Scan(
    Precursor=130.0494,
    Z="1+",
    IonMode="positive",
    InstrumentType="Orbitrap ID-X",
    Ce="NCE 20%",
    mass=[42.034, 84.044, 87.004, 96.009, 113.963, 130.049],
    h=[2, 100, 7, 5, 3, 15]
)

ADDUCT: [M+H]+
FORMULA: C5H7NO3
NP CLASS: Amino acids and Peptides; Small peptides; Aminoacids
SMILES: O=C1CCC(C(=O)O)N1
NAME: L-Pyroglutamic acid
REPORTED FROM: Caenorhabditis elegans, Panax ginseng, Homo sapiens, Solanum tuberosum, among others
